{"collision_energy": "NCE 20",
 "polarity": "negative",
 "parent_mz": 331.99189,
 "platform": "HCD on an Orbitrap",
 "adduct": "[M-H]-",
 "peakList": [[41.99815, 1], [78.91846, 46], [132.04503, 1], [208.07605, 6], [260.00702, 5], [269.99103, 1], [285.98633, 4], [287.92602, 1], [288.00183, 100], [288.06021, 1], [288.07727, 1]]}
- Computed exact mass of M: 333.0001
- Write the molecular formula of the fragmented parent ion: C15H11BrNO3-
- Elemental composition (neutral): C15H12BrNO3
- Any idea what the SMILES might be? Nc1c(CC(=O)O)cccc1C(=O)c1ccc(Br)cc1
- What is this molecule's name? Bromfenac
